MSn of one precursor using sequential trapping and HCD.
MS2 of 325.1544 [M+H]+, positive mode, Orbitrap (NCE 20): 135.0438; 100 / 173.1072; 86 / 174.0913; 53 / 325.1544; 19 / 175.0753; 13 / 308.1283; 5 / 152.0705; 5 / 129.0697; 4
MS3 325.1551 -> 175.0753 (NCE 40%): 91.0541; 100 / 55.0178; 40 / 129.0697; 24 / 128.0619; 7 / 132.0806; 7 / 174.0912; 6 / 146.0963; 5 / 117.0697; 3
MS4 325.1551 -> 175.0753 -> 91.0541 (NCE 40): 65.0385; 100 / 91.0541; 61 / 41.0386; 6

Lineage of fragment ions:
C19H21N2O3+ -(C8H10N2O)-> C11H11O2+ -(C4H4O2)-> C7H7+
Question: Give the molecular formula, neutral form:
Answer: C19H20N2O3
Question: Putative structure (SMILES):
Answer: COc1cccc(C(=O)NC2CCC(=O)NC2c2ccccc2)c1
